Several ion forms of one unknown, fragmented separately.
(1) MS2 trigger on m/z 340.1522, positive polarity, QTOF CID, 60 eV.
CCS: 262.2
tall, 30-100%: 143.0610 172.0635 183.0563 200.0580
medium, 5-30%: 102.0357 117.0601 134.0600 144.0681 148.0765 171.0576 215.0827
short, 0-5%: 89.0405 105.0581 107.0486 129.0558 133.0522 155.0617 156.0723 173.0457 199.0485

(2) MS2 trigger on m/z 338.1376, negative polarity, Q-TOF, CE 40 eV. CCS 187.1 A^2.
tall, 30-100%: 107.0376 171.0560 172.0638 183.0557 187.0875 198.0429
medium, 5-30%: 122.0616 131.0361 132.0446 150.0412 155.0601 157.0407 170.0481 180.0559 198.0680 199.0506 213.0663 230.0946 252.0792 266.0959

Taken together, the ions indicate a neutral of 339.1449 from 340.1522 as [M+H]+; 339.1449 from 338.1376 as [M-H]-.
Which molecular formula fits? C16H17N7O2. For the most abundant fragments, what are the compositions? from the [M+H]+ precursor, 215.0827 C12H11N2O2+; 183.0563 C11H7N2O+; 171.0576 C10H7N2O+; 144.0681 C9H8N2+; 143.0610 C9H7N2+. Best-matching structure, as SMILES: COc1ccccc1-n1ncc(C(=O)NC2(c3nnn[nH]3)CC2)c1C. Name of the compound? 1-(2-methoxyphenyl)-5-methyl-N-[1-(1H-1,2,3,4-tetrazol-5-yl)cyclopropyl]-1H-pyrazole-4-carboxamide.
